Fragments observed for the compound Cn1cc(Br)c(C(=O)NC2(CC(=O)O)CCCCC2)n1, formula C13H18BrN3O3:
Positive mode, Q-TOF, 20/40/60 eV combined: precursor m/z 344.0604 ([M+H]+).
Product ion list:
80.0376	2 C4H4N2+
81.0705	3 C6H9+
95.0858	2 C7H11+
123.0809	6 C8H11O+
186.9505	100 C5H4BrN2O+
203.9772	45 C5H7BrN3O+
284.0405	3 C11H15BrN3O+
326.0502	6 C13H17BrN3O2+
344.0613	4 C13H19BrN3O3+
Ion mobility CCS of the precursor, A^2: 165.7
